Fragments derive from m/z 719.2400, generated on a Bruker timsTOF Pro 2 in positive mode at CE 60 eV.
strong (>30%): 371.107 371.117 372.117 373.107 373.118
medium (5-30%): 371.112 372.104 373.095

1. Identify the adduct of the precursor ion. [2M+Na]+
2. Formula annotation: C18H21ClN2O3
